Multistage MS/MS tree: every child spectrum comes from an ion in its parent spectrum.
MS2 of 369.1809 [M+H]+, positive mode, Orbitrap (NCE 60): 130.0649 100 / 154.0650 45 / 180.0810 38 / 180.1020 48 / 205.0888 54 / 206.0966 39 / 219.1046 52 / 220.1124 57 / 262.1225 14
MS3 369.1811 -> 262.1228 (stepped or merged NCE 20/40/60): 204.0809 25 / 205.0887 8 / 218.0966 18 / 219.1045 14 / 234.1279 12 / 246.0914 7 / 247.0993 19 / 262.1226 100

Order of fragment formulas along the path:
C21H25N2O4+ -(C3H9NO3)-> C18H16NO+
Which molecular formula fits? C21H24N2O4
Into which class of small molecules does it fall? Vobasan alkaloids
Which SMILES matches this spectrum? CC=C1C[N+](C)([O-])C2Cc3c([nH]c4ccccc34)C(=O)CC1C2C(=O)OC
